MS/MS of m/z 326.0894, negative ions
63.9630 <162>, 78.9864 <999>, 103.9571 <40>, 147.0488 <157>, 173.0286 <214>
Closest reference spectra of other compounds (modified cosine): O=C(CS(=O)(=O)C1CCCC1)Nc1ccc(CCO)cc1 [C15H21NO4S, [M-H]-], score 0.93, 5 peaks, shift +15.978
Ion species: [M-H]-
Molecular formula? C15H21NO3S2
Neutral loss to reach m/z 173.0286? C8H11NS
Structure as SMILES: CSCc1ccc(NC(=O)CS(=O)(=O)C2CCCC2)cc1
MS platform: Bruker timsTOF Pro 2
Collision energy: 40 eV
Collision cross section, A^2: 181.6
